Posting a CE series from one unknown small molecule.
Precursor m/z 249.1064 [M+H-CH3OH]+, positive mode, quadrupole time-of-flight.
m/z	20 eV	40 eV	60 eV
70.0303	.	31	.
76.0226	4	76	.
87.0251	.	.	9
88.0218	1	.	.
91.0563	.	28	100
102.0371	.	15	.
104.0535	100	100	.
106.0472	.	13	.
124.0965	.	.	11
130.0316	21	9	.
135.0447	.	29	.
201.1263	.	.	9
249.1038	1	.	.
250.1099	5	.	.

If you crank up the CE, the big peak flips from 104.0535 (C4H10NS+) to 91.0563 (C4H11S+).
fragments: 130.0316 C5H8NOS+; 104.0535 C4H10NS+; 102.0371 C4H8NS+; 91.0563 C4H11S+; 76.0226 C2H6NS+; 70.0303 C3H4NO+
formula: C14H20N2O2S
smiles: C1CN(C(=O)NCc2ccc(COC)cc2)CCS1
